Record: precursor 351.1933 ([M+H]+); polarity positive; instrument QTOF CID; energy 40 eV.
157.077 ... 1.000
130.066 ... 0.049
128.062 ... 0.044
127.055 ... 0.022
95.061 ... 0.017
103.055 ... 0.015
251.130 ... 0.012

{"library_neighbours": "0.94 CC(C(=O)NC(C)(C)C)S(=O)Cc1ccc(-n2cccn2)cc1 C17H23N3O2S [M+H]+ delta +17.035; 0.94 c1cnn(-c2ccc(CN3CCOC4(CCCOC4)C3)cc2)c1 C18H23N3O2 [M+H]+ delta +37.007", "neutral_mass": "350.1855", "candidate_formulas": "C11H24ClFN10 (+0.6 ppm), C19H22N6O (+1.5 ppm), C14H22F4N6 (+5.2 ppm); 43 CHNOPSFCl formulas within 10 ppm", "formula": "C19H22N6O", "fragments": "157.077 C10H9N2+, 130.066 C9H8N+, 128.062 C10H8+", "groups": "lactam; secondary amine; benzene ring; pyrazole", "smiles": "c1ccnn1-c1ccc(CNC2CCC(=O)NC2c2ccnn2C)cc1", "name": "(5R,6R)-6-(1-methyl-1H-pyrazol-5-yl)-5-({[4-(1H-pyrazol-1-yl)phenyl]methyl}amino)piperidin-2-one"}
